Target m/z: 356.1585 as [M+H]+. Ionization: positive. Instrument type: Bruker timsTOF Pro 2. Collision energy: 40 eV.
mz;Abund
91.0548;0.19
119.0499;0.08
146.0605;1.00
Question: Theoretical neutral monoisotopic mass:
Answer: 355.1508
Question: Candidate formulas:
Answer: C17H20F3N3O2 (+1.3 ppm), C14H21F4N3O3 (-1.9 ppm), C15H25F3NO3P (-3.4 ppm); 59 CHNOPSFCl formulas within 10 ppm
Question: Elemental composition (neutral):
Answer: C17H20F3N3O2
Question: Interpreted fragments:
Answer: 146.0605 C9H8NO+
Question: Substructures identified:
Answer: amide; methoxy; secondary amine; nitrile; benzene ring; piperidine; trifluoromethyl
Question: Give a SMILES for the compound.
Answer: COc1ccc(CNC2CCC(C(F)(F)F)N(C(C)=O)C2)cc1C#N
